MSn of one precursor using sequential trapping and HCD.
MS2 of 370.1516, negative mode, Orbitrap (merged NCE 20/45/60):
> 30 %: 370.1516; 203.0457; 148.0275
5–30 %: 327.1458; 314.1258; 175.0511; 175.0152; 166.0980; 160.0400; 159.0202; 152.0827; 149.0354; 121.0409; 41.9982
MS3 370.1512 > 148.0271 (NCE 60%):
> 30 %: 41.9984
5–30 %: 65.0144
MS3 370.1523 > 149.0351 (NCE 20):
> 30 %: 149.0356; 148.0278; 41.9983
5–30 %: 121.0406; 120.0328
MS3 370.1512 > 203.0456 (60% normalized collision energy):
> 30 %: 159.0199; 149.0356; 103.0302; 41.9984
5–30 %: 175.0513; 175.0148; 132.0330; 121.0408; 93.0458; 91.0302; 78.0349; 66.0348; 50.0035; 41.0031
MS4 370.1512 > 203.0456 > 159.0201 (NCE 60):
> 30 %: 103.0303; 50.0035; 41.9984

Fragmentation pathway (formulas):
C18H20N5O4- -(C11H15N3O2)-> C7H5N2O2-
C18H20N5O4- -(C8H13N3O)-> C10H7N2O3- -(C2H4O)-> C8H3N2O2-
ADDUCT: [M-H]-
FORMULA: C18H21N5O4
SMILES: Cc1noc(C2CCN(C(=O)Nc3ccc4c(c3)NC(=O)C(C)O4)CC2)n1
